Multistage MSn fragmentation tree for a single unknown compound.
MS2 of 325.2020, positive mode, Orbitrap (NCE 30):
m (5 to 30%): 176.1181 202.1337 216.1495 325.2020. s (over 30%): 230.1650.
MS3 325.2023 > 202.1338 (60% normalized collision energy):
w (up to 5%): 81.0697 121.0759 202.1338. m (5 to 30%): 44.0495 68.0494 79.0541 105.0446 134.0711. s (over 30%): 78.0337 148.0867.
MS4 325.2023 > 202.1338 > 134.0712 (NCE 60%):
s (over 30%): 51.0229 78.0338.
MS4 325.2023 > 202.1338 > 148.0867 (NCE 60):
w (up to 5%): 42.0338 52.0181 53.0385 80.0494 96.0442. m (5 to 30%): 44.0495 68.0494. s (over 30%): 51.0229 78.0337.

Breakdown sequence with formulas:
C19H25N4O+ -(C7H9NO)-> C12H16N3+ -(C5H8)-> C7H8N3+
C19H25N4O+ -(C7H9NO)-> C12H16N3+ -(C4H6)-> C8H10N3+
How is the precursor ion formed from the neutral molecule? [M+H]+. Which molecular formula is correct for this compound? C19H24N4O. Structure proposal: c1cc(OCC2CCCN(c3cc(C4CCC4)ncn3)C2)ccn1.
